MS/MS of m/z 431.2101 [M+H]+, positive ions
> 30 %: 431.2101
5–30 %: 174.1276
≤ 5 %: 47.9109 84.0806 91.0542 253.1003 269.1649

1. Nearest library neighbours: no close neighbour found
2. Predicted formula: C22H30N4O3S
3. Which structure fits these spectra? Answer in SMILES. CCN1CCCn2cc(S(=O)(=O)NC3CCN(Cc4ccccc4)CC3)cc2C1=O
4. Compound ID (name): N-(1-BENZYLPIPERIDIN-4-YL)-2-ETHYL-1-OXO-1H,2H,3H,4H,5H-PYRROLO[1,2-A][1,4]DIAZEPINE-8-SULFONAMIDE
5. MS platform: Orbitrap ID-X
6. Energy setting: NCE 20
